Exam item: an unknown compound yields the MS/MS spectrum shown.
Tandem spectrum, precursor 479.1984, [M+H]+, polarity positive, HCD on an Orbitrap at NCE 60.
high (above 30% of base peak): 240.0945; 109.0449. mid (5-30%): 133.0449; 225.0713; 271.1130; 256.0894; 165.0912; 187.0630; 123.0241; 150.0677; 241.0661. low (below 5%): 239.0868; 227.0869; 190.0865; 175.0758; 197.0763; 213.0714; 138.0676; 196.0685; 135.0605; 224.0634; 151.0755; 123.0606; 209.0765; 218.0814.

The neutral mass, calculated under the [M+H]+ assumption, is 479.1984 - 1.0073 = 478.1911 Da.
Of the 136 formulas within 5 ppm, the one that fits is C27H27FN2O5 (+1.5 ppm, RDBE 15).
Fragments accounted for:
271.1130 C17H16FO2+, loss of C10H12N2O3
256.0894 C16H13FO2+, loss of C11H15N2O3
240.0945 C16H13FO+, loss of C11H15N2O4
225.0713 C15H10FO+, loss of C12H18N2O4
187.0630 C11H9NO2+, loss of C16H19FNO3
165.0912 C10H13O2+, loss of C17H15FN2O3
150.0677 C9H10O2+, loss of C18H18FN2O3
133.0449 C9H6F+, loss of C18H22N2O5
109.0449 C7H6F+, loss of C20H22N2O5; fluorobenzyl
Bond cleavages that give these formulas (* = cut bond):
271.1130 *CCc1cc(OC)c(OC)cc1C(*)c1ccc(F)cc1
256.0894 *Cc1cc(OC)c(OC)cc1C(*)c1ccc(F)cc1
165.0912 *CCc1cc(OC)c(OC)cc1*
150.0677 *C(Cc1ccccc1)C(=O)O
These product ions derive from COc1cc2c(cc1OC)C(c1ccc(F)cc1)N(C(=O)NC(Cc1ccccc1)C(=O)O)CC2, molecular formula C27H27FN2O5.
